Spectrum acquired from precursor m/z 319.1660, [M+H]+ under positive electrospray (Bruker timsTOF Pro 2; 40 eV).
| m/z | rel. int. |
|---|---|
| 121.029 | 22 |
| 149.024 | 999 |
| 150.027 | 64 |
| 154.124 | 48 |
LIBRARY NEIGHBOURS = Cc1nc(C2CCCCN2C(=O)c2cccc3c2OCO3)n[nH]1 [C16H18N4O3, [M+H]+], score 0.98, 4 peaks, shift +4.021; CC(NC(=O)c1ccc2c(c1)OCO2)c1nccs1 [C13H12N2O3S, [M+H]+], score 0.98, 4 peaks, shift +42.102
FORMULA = C17H22N2O4
FRAGMENTS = 154.124 C9H16NO+; 149.024 C8H5O3+
SMILES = CC1C(N2CCOCC2)CCN1C(=O)c1cccc2c1OCO2
